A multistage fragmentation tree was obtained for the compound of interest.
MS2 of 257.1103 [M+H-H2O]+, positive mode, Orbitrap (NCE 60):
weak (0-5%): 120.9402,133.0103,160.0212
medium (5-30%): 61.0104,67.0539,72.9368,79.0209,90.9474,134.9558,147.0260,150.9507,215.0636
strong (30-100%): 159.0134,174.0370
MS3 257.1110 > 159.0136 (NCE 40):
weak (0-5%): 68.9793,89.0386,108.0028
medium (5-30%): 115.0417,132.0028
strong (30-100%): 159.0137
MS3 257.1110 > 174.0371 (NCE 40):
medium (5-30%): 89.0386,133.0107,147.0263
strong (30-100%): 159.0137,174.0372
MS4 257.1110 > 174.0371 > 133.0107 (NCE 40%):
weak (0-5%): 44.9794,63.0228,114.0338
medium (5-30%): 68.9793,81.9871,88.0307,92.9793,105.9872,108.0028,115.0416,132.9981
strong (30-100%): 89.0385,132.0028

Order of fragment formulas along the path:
C15H17N2S+ -(C6H12N)-> C9H5NS+
C15H17N2S+ -(C5H9N)-> C10H8NS+ -(C2H3N)-> C8H5S+
Formula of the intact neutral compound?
C15H18N2OS
Translate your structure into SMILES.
c1cccc2sc(C(=O)N(C)C(CN)C3CC3)cc12
